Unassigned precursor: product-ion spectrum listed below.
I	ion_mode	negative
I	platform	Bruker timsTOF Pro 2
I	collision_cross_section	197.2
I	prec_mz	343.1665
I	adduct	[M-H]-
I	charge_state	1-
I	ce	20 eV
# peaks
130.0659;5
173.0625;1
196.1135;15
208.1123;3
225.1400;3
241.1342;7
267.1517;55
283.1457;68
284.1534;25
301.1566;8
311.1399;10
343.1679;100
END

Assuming [M-H]-, subtracting the adduct gives 343.1665 + 1.0073 = 344.1738 Da for the neutral.
10 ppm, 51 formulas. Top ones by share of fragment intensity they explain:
C19H24N2O4 +0.5 ppm, 98%
C9H22F2N8O4 +1.7 ppm, 97%
C13H25N6O3P +3.5 ppm, 98%
C12H21FN8O3 +5.0 ppm, 99%
Equal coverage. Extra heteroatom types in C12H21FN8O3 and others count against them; C19H24N2O4 stands (+0.5 ppm, RDBE 9).
Identify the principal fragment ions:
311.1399 C18H19N2O3-, loss of methanol (CH4O)
301.1566 C17H21N2O3-, loss of ketene (C2H2O)
284.1534 C17H20N2O2-, loss of C2H3O2
283.1457 C17H19N2O2-, loss of C2H4O2
267.1517 C17H19N2O-, loss of C2H4O3
241.1342 C15H17N2O-, loss of C4H6O3
225.1400 C15H17N2-, loss of C4H6O4
196.1135 C14H14N-, loss of C5H9NO4
130.0659 C9H8N-, loss of C10H15NO4
Fragmentation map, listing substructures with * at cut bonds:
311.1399 *C(=O)C1(NC(=O)C2CCN(C(C)=O)CC2)CCc2ccccc21
301.1566 *N1CCC(C(=O)NC2(C(=O)OC)CCc3ccccc32)CC1
284.1534 *C1(NC(=O)C2CCN(C(C)=O)CC2)CCc2ccccc21
283.1457 *C1(NC(=O)C2CCN(C(C)=O)CC2)CCc2ccccc21
Matched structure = methyl 1-(1-acetylpiperidine-4-amido)-2,3-dihydro-1H-indene-1-carboxylate, C19H24N2O4, COC(=O)C1(NC(=O)C2CCN(C(C)=O)CC2)CCc2ccccc21
